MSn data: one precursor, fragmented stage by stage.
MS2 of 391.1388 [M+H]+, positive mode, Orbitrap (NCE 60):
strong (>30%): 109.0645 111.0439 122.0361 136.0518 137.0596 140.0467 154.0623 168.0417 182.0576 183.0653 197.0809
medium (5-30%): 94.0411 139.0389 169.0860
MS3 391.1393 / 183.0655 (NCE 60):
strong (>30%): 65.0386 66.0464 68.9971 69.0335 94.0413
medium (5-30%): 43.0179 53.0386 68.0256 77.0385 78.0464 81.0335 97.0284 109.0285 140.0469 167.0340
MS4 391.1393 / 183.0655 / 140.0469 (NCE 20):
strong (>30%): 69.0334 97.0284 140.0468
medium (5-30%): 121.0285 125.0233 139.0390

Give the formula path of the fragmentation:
C20H23O8+, minus C11H12O4 gives C9H11O4+, minus C2H3O gives C7H8O3+
Q: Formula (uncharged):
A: C20H22O8
Q: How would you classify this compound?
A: Isoflavonoids / Furanoisoflavonoids
Q: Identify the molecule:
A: challenge-224
Q: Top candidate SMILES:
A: COc1cc2c(c(OC)c1OC)OCC1c3cc(O)c(OC)c(OC)c3OC21
